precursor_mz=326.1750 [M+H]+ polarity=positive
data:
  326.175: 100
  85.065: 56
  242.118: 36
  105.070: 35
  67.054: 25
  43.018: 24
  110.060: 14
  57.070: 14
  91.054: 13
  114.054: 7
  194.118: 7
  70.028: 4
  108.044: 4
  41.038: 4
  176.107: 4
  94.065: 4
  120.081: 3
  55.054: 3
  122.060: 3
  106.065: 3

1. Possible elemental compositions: C20H23NO3 (-0.2 ppm), C12H27N3O5S (+1.8 ppm), C13H23N7OS (-2.3 ppm); 16 CHNOPSFCl formulas within 5 ppm
2. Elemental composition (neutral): C20H23NO3
3. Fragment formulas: 242.118 C15H16NO2+; 105.070 C8H9+; 85.065 C5H9O+
4. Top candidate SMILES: O=C(CCc1ccccc1)Nc1ccc(OCC2CCCO2)cc1
5. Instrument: Orbitrap ID-X
6. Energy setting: stepped or merged NCE 20/30/60
